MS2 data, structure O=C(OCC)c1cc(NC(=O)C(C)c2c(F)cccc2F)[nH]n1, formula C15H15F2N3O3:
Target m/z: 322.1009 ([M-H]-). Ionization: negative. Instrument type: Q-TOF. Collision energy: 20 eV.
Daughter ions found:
strong [>30%]: 302.095 [C15H13FN3O3-]
medium [5-30%]: 164.051	230.073 [C12H9FN3O-]
CCS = 186.7
